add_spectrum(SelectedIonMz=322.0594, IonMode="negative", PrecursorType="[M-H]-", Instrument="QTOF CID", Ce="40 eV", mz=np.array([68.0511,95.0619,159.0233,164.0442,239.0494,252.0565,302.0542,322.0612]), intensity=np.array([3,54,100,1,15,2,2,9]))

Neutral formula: C10H12F3N5O2S. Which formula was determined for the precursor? C10H11F3N5O2S-. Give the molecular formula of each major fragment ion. 159.0233 C5H7N2O2S-; 95.0619 C5H7N2-. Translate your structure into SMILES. Cc1cnn(C)c1S(=O)(=O)Nc1cnn(CC(F)(F)F)c1. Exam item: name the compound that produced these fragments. 1,4-dimethyl-N-[1-(2,2,2-trifluoroethyl)-1H-pyrazol-4-yl]-1H-pyrazole-5-sulfonamide.
